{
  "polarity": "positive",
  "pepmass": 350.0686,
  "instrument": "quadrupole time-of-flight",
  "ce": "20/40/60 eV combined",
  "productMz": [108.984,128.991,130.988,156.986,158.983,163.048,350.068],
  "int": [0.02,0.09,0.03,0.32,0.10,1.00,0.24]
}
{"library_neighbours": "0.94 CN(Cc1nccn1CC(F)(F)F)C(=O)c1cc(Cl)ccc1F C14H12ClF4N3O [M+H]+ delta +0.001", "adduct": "[M+H]+", "neutral_mass": "349.0605", "candidate_formulas": "C17H8FN5O3 (+0.6 ppm), C14H12ClF4N3O (+2.4 ppm), C10H16F4N3O2PS (-6.8 ppm), C10H17F2NO8S (-8.5 ppm), C12H15NO11 (-9.1 ppm); 100 CHNOPSFCl formulas within 10 ppm", "formula": "C14H12ClF4N3O", "precursor_ion": "C14H13ClF4N3O+", "fragments": "163.048 C6H6F3N2+, 156.986 C7H3ClFO+, 128.991 C6H3ClF+", "smiles": "CN(Cc1nccn1CC(F)(F)F)C(=O)c1ccc(Cl)cc1F", "name": "4-chloro-2-fluoro-N-methyl-N-{[1-(2,2,2-trifluoroethyl)-1H-imidazol-2-yl]methyl}benzamide"}
